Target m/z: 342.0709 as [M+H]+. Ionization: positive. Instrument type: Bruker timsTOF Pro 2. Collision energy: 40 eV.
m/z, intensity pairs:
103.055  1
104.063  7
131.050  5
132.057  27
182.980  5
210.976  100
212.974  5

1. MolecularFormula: C15H20BrNO3
2. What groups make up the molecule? alcohol; methoxy; tertiary amine; benzene ring; pyrrolidine; aryl bromide
3. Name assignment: [(2S,4S)-1-[(5-bromo-2,3-dihydro-1-benzofuran-7-yl)methyl]-4-methoxypyrrolidin-2-yl]methanol
4. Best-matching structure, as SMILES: COC1CC(CO)N(Cc2cc(Br)cc3c2OCC3)C1
